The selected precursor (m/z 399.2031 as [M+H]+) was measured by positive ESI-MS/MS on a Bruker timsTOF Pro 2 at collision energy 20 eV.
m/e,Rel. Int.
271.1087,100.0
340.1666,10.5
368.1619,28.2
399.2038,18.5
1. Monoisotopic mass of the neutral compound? 398.1954
2. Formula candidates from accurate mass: C21H26N4O4 (+1.1 ppm), C22H22N8 (-2.3 ppm), C17H33F2N2O2PS (-2.6 ppm), C17H34O8S (-4.1 ppm), C14H31N4O7P (+7.0 ppm); 87 CHNOPSFCl formulas within 10 ppm
3. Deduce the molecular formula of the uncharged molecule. C21H26N4O4
4. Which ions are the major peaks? 368.1619 C20H22N3O4+; 340.1666 C19H22N3O3+; 271.1087 C15H15N2O3+
5. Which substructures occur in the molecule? carboxylic acid, amide, benzene ring, pyrrolidine, pyrazole
6. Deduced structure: C1CCN(C(=O)c2ccc(-n3nc(C)c(CCC(=O)O)c3C)cc2)C1C(=O)NC
7. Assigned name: 3-(3,5-dimethyl-1-{4-[2-(methylcarbamoyl)pyrrolidine-1-carbonyl]phenyl}-1H-pyrazol-4-yl)propanoic acid
